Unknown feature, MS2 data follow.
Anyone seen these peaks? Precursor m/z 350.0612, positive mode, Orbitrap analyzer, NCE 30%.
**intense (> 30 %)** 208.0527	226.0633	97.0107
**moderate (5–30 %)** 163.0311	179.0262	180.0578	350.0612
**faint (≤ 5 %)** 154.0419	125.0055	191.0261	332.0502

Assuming [M+H]+, what neutral mass results? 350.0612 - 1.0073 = 349.0539 Da.
Accurate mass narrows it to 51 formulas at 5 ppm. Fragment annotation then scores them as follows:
C17H16ClNO3S -0.1 ppm, 100%
C16H16NO4PS +0.5 ppm, 100%
C10H15F4N3O2S2 -0.7 ppm, 100%
C12H13F2N3O5S -1.4 ppm, 100%
C9H16N7O2PS2 -1.5 ppm, 100%
Tied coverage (C17H16ClNO3S / C16H16NO4PS). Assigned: C17H16ClNO3S | -0.1 ppm | RDBE 10
Observed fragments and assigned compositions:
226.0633 C11H13ClNO2+, loss of C6H4OS
208.0527 C11H11ClNO+, loss of C6H6O2S
180.0578 C10H11ClN+, loss of C7H6O3S
179.0262 C10H8ClO+, loss of C7H9NO2S
163.0311 C10H8Cl+, loss of C7H9NO3S
97.0107 C5H5S+, loss of C12H12ClNO3
What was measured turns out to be O=C(O)C1CN(C(=O)Cc2ccsc2)CC1c1ccc(Cl)cc1, i.e. C17H16ClNO3S.
